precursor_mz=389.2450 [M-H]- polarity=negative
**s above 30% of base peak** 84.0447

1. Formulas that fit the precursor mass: C22H34N2O4 (+1.1 ppm), C19H35FN2O5 (-1.9 ppm), C15H31F5N6 (-1.9 ppm), C20H39O5P (-3.2 ppm), C21H39ClO4 (-3.6 ppm); 16 CHNOPSFCl formulas within 5 ppm
2. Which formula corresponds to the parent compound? C22H34N2O4
3. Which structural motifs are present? ester; amide; methoxy; benzene ring
4. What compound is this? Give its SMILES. COC(=O)CCCNC(=O)C(CC(C)C)NC(=O)c1ccc(C(C)(C)C)cc1
5. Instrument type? Orbitrap ID-X
6. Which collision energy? NCE 60%
